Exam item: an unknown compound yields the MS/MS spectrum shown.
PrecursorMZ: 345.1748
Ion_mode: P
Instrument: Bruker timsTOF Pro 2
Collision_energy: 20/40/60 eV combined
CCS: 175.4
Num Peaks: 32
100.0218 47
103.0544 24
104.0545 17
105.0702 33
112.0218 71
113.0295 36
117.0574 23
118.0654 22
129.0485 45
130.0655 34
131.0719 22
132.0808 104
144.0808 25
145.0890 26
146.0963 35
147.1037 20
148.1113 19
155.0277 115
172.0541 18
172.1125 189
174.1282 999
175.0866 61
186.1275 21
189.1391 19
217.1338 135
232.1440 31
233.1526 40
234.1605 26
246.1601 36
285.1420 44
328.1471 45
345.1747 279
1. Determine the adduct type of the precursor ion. [M+H]+
2. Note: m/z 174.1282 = C12H16N+
3. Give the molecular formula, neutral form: C18H24N4OS
4. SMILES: Cc1ncc(CNC(=O)NC(C)c2cccc(N3CCCC3)c2)s1
